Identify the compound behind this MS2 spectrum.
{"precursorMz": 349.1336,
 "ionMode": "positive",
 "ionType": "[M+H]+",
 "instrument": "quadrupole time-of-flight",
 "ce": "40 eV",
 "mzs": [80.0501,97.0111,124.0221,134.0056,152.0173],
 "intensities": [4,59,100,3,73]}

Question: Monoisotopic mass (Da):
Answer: 348.1256
Question: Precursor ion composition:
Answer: C16H21N4O3S+
Question: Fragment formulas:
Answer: 152.0173 C7H6NOS+; 124.0221 C6H6NS+
Question: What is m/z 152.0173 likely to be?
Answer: C7H6NOS+
Question: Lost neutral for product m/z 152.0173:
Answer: C9H15N3O2
Question: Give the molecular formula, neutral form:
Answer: C16H20N4O3S
Question: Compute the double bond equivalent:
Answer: 9
Question: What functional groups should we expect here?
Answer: amide, morpholine, thiazole
Question: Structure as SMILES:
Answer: CC(C)c1nnc(C2COCCN2C(=O)c2scnc2C2CC2)o1
Question: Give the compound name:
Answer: 4-(4-cyclopropyl-1,3-thiazole-5-carbonyl)-3-[5-(propan-2-yl)-1,3,4-oxadiazol-2-yl]morpholine
